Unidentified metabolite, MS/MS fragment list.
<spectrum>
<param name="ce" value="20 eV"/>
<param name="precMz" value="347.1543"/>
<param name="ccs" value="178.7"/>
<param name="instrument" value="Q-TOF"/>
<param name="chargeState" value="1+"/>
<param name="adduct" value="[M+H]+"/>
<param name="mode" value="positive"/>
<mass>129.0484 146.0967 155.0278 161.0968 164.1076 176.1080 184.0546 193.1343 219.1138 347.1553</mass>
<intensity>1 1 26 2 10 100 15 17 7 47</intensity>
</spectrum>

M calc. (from [M+H]+): 347.1543 - 1.0073 = 346.1470 Da
Accurate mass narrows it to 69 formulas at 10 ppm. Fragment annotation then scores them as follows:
C10H22N10S2 0.0 ppm, 100%
C17H22N4O2S +2.0 ppm, 100%
C12H23ClN8S +4.4 ppm, 100%
C9H18F4N8O2 -5.4 ppm, 100%
Coverage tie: C17H22N4O2S and C10H22N10S2. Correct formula C17H22N4O2S, mass error +2.0 ppm, RDBE 9.
Which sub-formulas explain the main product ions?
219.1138 C12H15N2O2+, loss of C5H8N2S
193.1343 C11H17N2O+, loss of C6H6N2OS
184.0546 C7H10N3OS+, loss of C10H13NO
176.1080 C11H14NO+, loss of C6H9N3OS
164.1076 C10H14NO+, loss of C7H9N3OS
155.0278 C6H7N2OS+, loss of C11H16N2O
Identified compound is 3-methyl-5-(methylamino)-N-{[2-(morpholin-4-yl)phenyl]methyl}-1,2-thiazole-4-carboxamide; C17H22N4O2S; CNc1snc(C)c1C(=O)NCc1ccccc1N1CCOCC1
